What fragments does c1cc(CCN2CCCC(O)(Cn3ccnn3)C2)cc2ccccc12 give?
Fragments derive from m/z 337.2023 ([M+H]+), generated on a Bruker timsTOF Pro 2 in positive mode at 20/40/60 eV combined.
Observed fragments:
    mz=110.097 int=13 annotation=C7H12N+
    mz=115.055 int=7
    mz=126.092 int=8 annotation=C7H12NO+
    mz=127.055 int=8 annotation=C10H7+
    mz=129.070 int=8 annotation=C10H9+
    mz=153.071 int=23 annotation=C12H9+
    mz=154.078 int=14 annotation=C12H10+
    mz=155.086 int=96 annotation=C12H11+
    mz=250.160 int=16 annotation=C18H20N+
    mz=252.175 int=7 annotation=C18H22N+
    mz=268.171 int=9 annotation=C18H22NO+
    mz=337.203 int=100 annotation=C20H25N4O+
